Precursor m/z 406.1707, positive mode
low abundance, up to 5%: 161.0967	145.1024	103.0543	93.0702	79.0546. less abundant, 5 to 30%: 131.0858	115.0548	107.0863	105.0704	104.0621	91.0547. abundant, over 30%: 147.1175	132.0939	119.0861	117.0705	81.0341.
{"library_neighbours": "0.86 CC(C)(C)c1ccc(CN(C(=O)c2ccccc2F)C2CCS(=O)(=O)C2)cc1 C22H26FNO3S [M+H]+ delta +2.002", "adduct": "[M+H]+", "neutral_mass": "405.1623", "formula": "C22H23N5OS", "fragments": "147.1175 C11H15+; 132.0939 C10H12+; 119.0861 C9H11+; 117.0705 C9H9+; 81.0341 C5H5O+", "diagnostic_ions": "91.0547 = benzyl/tropylium", "smiles": "CC(C)(C)c1ccc(CSc2nnc(-c3cnccn3)n2Cc2ccco2)cc1", "name": "2-(5-{[(4-tert-butylphenyl)methyl]sulfanyl}-4-[(furan-2-yl)methyl]-4H-1,2,4-triazol-3-yl)pyrazine", "instrument": "Bruker timsTOF Pro 2", "collision_energy": "60 eV", "ccs": "196.9"}
